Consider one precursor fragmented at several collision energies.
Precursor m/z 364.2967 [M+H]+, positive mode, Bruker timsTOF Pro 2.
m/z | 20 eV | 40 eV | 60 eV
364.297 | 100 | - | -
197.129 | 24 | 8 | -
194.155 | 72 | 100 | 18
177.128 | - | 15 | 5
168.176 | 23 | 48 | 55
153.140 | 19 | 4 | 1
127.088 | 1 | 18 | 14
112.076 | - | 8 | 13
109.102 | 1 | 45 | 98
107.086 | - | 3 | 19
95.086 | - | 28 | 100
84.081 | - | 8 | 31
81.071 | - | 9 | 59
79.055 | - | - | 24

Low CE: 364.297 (C21H38N3O2+) most intense. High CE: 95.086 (C7H11+) most intense.
Main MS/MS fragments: 197.129 C10H17N2O2+; 194.155 C12H20NO+; 177.128 C12H17O+; 168.176 C11H22N+; 153.140 C9H17N2+; 127.088 C6H11N2O+; 112.076 C6H10NO+; 109.102 C8H13+. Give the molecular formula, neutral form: C21H37N3O2. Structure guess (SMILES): C1CCCC2(C1)CCCN(C(=O)NC1CCN(C(=O)C(C)C)CC1)CC2.
